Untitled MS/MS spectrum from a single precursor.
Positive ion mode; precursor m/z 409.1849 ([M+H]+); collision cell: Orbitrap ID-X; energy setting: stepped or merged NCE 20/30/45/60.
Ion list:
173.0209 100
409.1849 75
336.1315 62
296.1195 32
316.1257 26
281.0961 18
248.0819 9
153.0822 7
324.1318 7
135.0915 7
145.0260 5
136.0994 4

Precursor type [M+H]+; M(neutral) = 409.1849 - 1.0073 = 408.1776 Da.
Of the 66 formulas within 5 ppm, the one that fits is C20H23F3N4O2 (+0.8 ppm, RDBE 10).
Which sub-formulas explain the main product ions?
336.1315 C17H17F3N3O+, loss of C3H7NO
324.1318 C16H17F3N3O+, loss of C4H7NO
316.1257 C17H16F2N3O+, loss of C3H8FNO
296.1195 C17H15FN3O+, loss of C3H9F2NO
173.0209 C8H4F3O+, loss of C12H20N4O
Structural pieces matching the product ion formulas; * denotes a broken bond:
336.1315 *Cc1nc2c(n1CC)CN(C(=O)c1ccccc1C(F)(F)F)CC2
324.1318 *c1nc2c(n1CC)CN(C(=O)c1ccccc1C(F)(F)F)CC2
173.0209 *C(=O)c1ccccc1C(F)(F)F
The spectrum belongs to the C20H23F3N4O2 compound CCC(=O)NCc1nc2c(n1CC)CN(C(=O)c1ccccc1C(F)(F)F)CC2.
